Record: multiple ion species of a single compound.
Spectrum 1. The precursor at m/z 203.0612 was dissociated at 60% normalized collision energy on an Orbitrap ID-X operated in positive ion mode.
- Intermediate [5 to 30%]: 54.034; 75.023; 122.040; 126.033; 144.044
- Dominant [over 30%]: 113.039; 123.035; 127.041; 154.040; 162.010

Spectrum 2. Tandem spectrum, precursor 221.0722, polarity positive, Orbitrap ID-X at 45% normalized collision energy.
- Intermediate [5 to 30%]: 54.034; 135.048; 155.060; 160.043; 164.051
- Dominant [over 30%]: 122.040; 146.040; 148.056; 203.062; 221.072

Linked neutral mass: 220.0645 from 203.0612 as [M+H-H2O]+; 220.0649 from 221.0722 as [M+H]+
1. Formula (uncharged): C11H9FN2O2
2. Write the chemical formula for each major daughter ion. from the [M+H-H2O]+ precursor, 75.023 C6H3+
3. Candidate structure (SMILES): Cc1cn(-c2ccc(F)cc2)nc1C(=O)O
